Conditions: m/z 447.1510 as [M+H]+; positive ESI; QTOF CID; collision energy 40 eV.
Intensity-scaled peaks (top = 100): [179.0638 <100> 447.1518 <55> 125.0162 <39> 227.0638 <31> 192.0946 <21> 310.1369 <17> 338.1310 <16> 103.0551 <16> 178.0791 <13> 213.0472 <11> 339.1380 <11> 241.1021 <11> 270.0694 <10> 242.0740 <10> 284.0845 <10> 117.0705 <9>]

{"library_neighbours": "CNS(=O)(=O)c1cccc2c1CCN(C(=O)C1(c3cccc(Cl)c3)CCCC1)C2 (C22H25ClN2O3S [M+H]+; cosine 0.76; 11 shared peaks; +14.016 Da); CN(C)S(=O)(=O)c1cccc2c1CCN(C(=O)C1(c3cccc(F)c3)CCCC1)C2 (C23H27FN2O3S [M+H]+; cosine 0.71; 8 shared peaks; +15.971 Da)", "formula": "C23H27ClN2O3S", "rdbe": "11", "smiles": "CN(C)S(=O)(=O)c1cccc2c1CCN(C(=O)C1(c3ccc(Cl)cc3)CCCC1)C2"}
